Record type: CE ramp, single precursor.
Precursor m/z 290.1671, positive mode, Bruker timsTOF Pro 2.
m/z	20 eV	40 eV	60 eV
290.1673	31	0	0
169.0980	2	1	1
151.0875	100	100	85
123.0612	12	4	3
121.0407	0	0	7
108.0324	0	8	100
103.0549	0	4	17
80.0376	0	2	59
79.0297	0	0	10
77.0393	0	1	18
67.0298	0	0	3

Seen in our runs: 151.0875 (C8H11N2O+) tops the low-energy scan, 108.0324 (C5H4N2O+) tops the high-energy scan.
ADDUCT: [M+H]+
FRAGMENTS: 151.0875 C8H11N2O+; 123.0612 C8H8F+; 108.0324 C5H4N2O+
FORMULA: C16H20FN3O
SMILES: CC(C)Cc1cc(C(=O)NCCc2ccc(F)cc2)[nH]n1
